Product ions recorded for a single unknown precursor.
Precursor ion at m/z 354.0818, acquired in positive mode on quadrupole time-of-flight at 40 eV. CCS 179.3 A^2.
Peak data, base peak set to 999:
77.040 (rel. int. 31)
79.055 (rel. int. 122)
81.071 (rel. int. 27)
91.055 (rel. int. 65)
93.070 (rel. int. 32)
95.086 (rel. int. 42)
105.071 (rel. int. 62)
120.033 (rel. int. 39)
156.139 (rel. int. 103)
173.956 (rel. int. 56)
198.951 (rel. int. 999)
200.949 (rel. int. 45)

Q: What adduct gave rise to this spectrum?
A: [M+H]+
Q: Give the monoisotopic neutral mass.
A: 353.0739
Q: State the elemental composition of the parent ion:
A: C15H21BrN3O2+
Q: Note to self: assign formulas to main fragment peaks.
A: 198.951 C6H4BrN2O+; 156.139 C9H18NO+; 79.055 C6H7+
Q: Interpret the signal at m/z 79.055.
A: C6H7+
Q: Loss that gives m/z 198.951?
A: C9H17NO
Q: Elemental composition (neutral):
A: C15H20BrN3O2
Q: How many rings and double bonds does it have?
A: 7
Q: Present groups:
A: methoxy, urea, pyridine, aryl bromide
Q: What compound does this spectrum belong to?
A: N-(3-bromopyridin-4-yl)-3-cyclobutyl-3-(methoxymethyl)azetidine-1-carboxamide
Q: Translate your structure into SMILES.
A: O=C(Nc1ccncc1Br)N1CC(COC)(C2CCC2)C1
